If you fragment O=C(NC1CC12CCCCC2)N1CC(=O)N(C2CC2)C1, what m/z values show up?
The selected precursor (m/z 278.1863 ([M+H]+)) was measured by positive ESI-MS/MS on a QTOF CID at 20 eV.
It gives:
# +++, >30%
109.102 [C8H13+] / 127.088 [C6H11N2O+] / 153.067 [C7H9N2O2+] / 209.130 [C11H17N2O2+] / 278.187 [C15H24N3O2+]
# ++, 5-30%
70.066 [C4H8N+] / 99.093 [C5H11N2+] / 101.036 [C3H5N2O2+] / 125.072 [C6H9N2O+] / 139.087 [C7H11N2O+] / 152.108 [C9H14NO+] / 170.093 [C7H12N3O2+] / 181.134 [C10H17N2O+] / 182.093 [C8H12N3O2+] / 196.108 [C9H14N3O2+]
